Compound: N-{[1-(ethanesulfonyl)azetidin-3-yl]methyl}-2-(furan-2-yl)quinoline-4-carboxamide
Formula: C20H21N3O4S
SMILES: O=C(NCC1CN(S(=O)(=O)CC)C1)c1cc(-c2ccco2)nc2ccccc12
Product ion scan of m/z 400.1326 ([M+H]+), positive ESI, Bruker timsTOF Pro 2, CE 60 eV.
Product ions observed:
'195.068': 100, '279.114': 53, '167.074': 40, '196.076': 34, '251.119': 34, '224.108': 30, '166.066': 25, '168.081': 22, '222.093': 21, '194.066': 21, '223.104': 10, '212.072': 8, '251.083': 7, '209.083': 6, '239.082': 6, '221.073': 4, '140.053': 4, '210.082': 4, '236.105': 4, '139.055': 4
CCS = 189.6
